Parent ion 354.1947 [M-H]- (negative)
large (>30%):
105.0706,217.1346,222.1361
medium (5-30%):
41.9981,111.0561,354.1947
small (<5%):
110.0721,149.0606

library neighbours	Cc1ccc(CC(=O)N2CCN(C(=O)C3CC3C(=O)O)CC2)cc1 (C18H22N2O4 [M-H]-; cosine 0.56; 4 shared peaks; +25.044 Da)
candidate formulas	C16H26FN5O3 (0.0 ppm), C19H25N5O2 (+3.2 ppm), C14H31FN3O4P (-4.6 ppm); 16 CHNOPSFCl formulas within 5 ppm
formula	C19H25N5O2
fragments	222.1361 C10H16N5O-; 217.1346 C13H17N2O-; 111.0561 C5H7N2O-; 105.0706 C8H9-; 41.9981 CNO-
diagnostic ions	41.9981 = cyanate
rdbe	10
smiles	Cc1ccc(CC(=O)N2CCN(C(=O)Nc3cc(C)nn3C)CC2)cc1
instrument	Orbitrap ID-X
collision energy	NCE 30%
